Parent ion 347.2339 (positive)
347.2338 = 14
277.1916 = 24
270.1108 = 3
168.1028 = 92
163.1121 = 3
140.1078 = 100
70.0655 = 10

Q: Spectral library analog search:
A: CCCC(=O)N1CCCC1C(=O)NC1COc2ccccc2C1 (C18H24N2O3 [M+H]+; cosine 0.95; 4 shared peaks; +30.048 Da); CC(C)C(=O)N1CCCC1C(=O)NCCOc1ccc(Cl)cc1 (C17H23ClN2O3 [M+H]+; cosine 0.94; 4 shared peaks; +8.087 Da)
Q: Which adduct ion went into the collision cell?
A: [M+H]+
Q: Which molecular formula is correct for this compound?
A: C20H30N2O3
Q: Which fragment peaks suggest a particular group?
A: 70.0655 = pyrrolinium (proline/pyrrolidine immonium)
Q: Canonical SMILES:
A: CCCC(=O)N1CCCC1C(=O)NCC(C)(C)c1ccc(OC)cc1
Q: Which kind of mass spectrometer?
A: Bruker timsTOF Pro 2
Q: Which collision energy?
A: 20 eV
